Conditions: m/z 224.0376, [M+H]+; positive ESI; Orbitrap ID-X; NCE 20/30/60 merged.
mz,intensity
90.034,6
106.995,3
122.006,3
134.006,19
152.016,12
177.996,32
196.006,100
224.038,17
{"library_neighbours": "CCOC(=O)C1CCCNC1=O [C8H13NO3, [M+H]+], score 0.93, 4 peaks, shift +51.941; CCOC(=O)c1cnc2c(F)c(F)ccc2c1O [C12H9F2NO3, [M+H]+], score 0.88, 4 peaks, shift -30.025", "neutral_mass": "223.0303", "formula": "C10H9NO3S", "smiles": "c1c(C(=O)O)sc2nccc(OCC)c12"}
